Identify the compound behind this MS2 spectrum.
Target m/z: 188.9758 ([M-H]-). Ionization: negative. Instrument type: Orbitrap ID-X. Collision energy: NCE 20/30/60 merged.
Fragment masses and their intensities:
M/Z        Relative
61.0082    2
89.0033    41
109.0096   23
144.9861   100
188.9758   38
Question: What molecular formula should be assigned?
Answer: C7H4ClFO3
Question: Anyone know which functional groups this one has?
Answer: carboxylic acid; phenol; benzene ring; aryl fluoride; aryl chloride
Question: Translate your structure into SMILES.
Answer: O=C(O)c1cc(F)cc(Cl)c1O
